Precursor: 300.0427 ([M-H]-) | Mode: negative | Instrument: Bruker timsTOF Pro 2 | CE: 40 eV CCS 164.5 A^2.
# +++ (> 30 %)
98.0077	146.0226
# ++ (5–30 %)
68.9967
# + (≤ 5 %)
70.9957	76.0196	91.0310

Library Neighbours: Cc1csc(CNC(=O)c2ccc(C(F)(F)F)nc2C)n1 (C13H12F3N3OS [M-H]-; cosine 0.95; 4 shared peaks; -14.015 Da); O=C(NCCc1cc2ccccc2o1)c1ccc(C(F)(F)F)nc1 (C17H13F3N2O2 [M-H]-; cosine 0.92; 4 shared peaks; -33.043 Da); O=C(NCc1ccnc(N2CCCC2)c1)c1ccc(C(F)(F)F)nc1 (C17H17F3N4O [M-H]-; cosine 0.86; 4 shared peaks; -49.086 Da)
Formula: C12H10F3N3OS
Fragments: 146.0226 C6H3F3N-; 76.0196 C5H2N-; 68.9967 CF3-
Smiles: N(Cc1nc(C)cs1)C(=O)c1ccc(C(F)(F)F)nc1
